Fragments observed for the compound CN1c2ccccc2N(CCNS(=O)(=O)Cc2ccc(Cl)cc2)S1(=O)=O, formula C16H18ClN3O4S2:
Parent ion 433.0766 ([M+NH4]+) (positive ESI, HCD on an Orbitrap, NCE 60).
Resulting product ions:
120.0678 11 C7H8N2+
125.0148 100 C7H6Cl+
135.0914 18 C8H11N2+
